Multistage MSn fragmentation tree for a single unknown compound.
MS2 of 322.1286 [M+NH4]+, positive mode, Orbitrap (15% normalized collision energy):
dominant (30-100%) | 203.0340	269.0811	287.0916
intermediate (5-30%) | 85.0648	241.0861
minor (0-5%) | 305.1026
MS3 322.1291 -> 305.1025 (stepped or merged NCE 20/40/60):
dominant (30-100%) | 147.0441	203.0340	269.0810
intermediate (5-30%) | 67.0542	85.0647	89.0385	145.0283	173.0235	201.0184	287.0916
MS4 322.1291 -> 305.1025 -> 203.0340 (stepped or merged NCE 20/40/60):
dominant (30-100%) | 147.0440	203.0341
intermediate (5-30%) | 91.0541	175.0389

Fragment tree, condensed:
C16H20NO6+ -(H3N)-> C16H17O6+ -(C5H10O2)-> C11H7O4+
FORMULA: C16H16O6
CLASS: Coumarins and derivatives / Furanocoumarins
NP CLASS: Shikimates and Phenylpropanoids > Coumarins
NAME: Heraclenol
SMILES: CC(C)(O)C(O)COc1c2occc2cc2ccc(=O)oc12
MAIN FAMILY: Rutaceae
